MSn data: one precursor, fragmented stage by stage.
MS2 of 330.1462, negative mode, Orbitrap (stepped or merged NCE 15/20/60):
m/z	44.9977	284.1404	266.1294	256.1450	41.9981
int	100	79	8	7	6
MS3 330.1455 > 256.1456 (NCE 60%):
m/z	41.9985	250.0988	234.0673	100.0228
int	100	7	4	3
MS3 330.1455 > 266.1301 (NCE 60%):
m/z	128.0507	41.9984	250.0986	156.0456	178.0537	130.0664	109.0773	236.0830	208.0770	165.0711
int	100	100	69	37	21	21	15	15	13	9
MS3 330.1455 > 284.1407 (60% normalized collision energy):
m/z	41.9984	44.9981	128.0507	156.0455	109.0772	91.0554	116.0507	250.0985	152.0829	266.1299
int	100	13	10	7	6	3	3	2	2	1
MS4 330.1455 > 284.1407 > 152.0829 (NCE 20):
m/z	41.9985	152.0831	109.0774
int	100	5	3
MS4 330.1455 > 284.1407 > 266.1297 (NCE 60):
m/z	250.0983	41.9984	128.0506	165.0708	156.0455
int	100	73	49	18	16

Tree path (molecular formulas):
C17H20N3O4- -(C2H2O3)-> C15H18N3O-
C17H20N3O4- -(CH4O3)-> C16H16N3O-
C17H20N3O4- -(CH2O2)-> C16H18N3O2- -(C9H8O)-> C7H10N3O-
C17H20N3O4- -(CH2O2)-> C16H18N3O2- -(H2O)-> C16H16N3O-
ADDUCT: [M+HCOO]-
FORMULA: C16H19N3O2
SMILES: CCc1nn(C)cc1C(=O)NC1c2ccccc2CC1O
